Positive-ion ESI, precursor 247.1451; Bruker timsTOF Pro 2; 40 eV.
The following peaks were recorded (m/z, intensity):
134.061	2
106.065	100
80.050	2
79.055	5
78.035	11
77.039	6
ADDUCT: [M+H]+
FORMULA: C14H18N2O2
GROUPS: amide; alcohol; pyridine; pyrrolidine
SMILES: CCc1cccnc1C(=O)N1CC(O)C2(CC2)C1
